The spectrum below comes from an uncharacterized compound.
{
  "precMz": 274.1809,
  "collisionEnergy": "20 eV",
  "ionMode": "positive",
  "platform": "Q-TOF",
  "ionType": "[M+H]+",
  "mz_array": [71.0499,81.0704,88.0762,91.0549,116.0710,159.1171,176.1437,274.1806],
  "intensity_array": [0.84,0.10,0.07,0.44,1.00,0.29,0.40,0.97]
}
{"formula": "C17H23NO2", "smiles": "N(C(=O)C1CCCO1)C1CCC(Cc2ccccc2)C1"}
